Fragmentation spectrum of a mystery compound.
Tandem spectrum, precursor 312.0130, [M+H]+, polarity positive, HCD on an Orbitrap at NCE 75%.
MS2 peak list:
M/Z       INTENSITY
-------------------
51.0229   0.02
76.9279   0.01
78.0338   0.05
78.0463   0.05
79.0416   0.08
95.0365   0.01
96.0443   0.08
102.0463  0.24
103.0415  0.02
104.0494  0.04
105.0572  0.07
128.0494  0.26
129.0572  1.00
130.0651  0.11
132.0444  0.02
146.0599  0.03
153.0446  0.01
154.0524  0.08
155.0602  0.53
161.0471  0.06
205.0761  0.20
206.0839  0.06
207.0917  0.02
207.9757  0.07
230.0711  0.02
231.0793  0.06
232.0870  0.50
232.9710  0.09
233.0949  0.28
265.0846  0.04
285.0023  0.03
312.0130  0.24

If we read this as [M+H]+, the neutral should be 312.0130 - 1.0073 = 311.0057 Da.
Elemental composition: C15H10BrN3, -0.3 ppm, RDBE 12.
Explained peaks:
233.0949 C15H11N3+, loss of a bromine radical (Br)
232.9710 C10H6BrN2+, loss of C5H5N
232.0870 C15H10N3+, loss of hydrogen bromide (BrH)
231.0793 C15H9N3+, loss of BrH2
155.0602 C10H7N2+, loss of C5H4BrN
154.0524 C10H6N2+, loss of C5H5BrN
79.0416 C5H5N+, loss of C10H6BrN2
78.0338 C5H4N+, loss of C10H7BrN2
Annotated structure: 4'-Bromo-2,2':6',2''-terpyridine (C15H10BrN3), c1(-c2ccccn2)cc(Br)cc(-c2ccccn2)n1
